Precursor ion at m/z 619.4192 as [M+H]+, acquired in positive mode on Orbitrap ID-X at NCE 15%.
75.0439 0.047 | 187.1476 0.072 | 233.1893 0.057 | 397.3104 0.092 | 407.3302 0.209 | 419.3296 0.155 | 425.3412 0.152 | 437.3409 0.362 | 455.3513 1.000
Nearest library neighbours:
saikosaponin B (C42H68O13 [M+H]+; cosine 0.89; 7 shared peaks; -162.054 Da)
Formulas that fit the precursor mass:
C36H58O8 (-2.0 ppm), C38H60F2S2 (+2.4 ppm), C35H59ClN4OS (+3.4 ppm), C33H61ClFN2O3P (+4.3 ppm), C28H56FN8O4P (-4.4 ppm); 104 CHNOPSFCl formulas within 5 ppm
Based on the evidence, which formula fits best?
C36H58O8
Major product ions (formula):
455.3513 C30H47O3+, 437.3409 C30H45O2+, 425.3412 C29H45O2+, 419.3296 C30H43O+, 407.3302 C29H43O+, 397.3104 C27H41O2+, 233.1893 C16H25O+, 187.1476 C14H19+
NP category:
Terpenoids / Triterpenoids
Candidate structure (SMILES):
CC1OC(OC2CCC3(C)C(CCC4(C)C3C=CC35OCC6(CCC(C)(C)CC63)C(O)CC45C)C2(C)CO)C(O)C(O)C1O
Which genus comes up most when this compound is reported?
Bupleurum
